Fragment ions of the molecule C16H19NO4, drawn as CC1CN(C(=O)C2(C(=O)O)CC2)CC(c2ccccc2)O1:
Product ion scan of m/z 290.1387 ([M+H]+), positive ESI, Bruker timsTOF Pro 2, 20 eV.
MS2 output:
mass | Relative | Ion
113.0238 | 33 | C5H5O3+
160.1126 | 100 | C11H14N+
170.0817 | 9 | C8H12NO3+
178.1230 | 56 | C11H16NO+
204.1026 | 15 | C12H14NO2+
254.1177 | 24 | C16H16NO2+
272.1285 | 61 | C16H18NO3+
290.1389 | 67 | C16H20NO4+
CCS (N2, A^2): 168.1
